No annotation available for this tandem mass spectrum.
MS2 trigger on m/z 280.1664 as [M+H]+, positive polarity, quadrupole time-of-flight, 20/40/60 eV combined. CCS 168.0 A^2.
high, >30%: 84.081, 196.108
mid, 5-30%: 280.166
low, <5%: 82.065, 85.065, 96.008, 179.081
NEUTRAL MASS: 279.1583
PRECURSOR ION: C14H22N3O3+
FRAGMENTS: 196.108 C9H14N3O2+; 85.065 C5H9O+; 84.081 C5H10N+
DIAGNOSTIC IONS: 84.081 = tetrahydropyridinium (piperidine type)
FORMULA: C14H21N3O3
RDBE: 6
GROUPS: amide, piperidine
SMILES: CC(C)CC(=O)N1CCC(NC(=O)c2ccon2)CC1
